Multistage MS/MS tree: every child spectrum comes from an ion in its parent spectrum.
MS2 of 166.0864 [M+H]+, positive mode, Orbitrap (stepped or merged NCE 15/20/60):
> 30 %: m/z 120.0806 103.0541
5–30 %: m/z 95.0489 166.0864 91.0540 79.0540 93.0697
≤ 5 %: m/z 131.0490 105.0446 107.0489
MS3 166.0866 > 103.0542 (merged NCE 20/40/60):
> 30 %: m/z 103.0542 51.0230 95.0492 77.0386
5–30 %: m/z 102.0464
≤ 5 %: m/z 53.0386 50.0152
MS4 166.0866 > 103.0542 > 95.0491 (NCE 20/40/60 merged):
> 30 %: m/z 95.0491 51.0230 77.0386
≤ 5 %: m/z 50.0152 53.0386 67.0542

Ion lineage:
C9H12NO2+ -(CH5NO2)-> C8H7+
Give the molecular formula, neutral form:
C9H11NO2
What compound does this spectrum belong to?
phenylalanine
Annotation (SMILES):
NC(Cc1ccccc1)C(=O)O
